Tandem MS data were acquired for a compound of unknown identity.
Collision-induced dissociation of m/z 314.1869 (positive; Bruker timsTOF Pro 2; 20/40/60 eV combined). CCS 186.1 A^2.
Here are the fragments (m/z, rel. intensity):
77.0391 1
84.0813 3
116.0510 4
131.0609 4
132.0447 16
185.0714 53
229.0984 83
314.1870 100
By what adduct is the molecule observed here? [M+H]+. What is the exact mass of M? 313.1790. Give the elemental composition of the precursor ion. C18H24N3O2+. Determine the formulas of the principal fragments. 229.0984 C13H13N2O2+, 185.0714 C11H9N2O+, 131.0609 C8H7N2+, 116.0510 C8H6N+, 84.0813 C5H10N+. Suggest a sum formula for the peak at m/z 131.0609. C8H7N2+. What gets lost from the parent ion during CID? C5H11N (piperidine) to 229.0984. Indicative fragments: 84.0813 = tetrahydropyridinium (piperidine type). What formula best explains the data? C18H23N3O2. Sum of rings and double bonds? 9. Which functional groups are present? alcohol, tertiary amine, benzene ring, piperidine. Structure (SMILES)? c1(-c2noc(C3CC(O)C3)n2)cccc(CN2CCCCC2)c1.
